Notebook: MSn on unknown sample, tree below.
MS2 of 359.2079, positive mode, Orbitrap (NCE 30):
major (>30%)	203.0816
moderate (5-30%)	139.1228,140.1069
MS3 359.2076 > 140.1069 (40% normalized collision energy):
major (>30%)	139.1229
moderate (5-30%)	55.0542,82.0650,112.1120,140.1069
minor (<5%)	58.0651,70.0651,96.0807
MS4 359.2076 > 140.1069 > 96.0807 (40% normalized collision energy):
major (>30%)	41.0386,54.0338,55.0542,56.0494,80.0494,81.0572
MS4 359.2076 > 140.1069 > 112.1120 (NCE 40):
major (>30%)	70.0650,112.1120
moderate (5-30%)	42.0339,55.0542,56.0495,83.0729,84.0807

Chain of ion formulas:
C19H27N4O3+ -(C11H13N3O2)-> C8H14NO+ -(C2H4O)-> C6H10N+
C19H27N4O3+ -(C11H13N3O2)-> C8H14NO+ -(CO)-> C7H14N+
{"adduct": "[M+H]+", "formula": "C19H26N4O3", "smiles": "CC(CNC(=O)c1ccc2c(c1)NC(=O)CCN2C)N1CCCCC1=O"}
